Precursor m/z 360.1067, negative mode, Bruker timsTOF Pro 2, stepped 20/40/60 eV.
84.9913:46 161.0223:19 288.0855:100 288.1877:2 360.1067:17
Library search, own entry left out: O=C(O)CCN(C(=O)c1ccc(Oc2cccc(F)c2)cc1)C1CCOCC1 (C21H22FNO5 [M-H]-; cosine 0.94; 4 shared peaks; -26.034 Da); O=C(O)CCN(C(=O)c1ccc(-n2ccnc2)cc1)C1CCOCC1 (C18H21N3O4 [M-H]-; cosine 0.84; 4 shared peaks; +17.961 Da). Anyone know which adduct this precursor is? [M-H]-. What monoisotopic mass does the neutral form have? 361.1137. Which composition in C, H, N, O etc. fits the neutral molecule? C16H18F3NO5. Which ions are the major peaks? 288.0855 C13H13F3NO3-, 161.0223 C7H4F3O-, 84.9913 CF3O-. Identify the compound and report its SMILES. O=C(O)CCN(C(=O)c1ccc(OC(F)(F)F)cc1)C1CCOCC1. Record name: 3-[N-(oxan-4-yl)-1-[4-(trifluoromethoxy)phenyl]formamido]propanoic acid.
